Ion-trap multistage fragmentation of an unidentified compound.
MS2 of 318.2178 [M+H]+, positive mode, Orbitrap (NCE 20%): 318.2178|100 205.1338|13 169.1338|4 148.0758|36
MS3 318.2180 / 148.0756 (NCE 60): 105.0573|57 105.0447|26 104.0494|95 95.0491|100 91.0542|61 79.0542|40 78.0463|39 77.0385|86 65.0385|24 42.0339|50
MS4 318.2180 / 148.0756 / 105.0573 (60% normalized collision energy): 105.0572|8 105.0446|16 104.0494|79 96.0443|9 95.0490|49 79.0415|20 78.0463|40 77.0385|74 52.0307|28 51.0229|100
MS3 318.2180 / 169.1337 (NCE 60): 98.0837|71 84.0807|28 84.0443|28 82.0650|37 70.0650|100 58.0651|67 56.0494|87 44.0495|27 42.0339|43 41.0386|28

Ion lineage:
C18H28N3O2+, minus C9H18N2O gives C9H10NO+, minus C2H3O gives C7H7N+
C18H28N3O2+, minus C9H11NO gives C9H17N2O+
Formula	C18H27N3O2
Smiles	c1ccc(C(=O)N2CCCN(C3CCOC3)CC2)cc1N(C)C
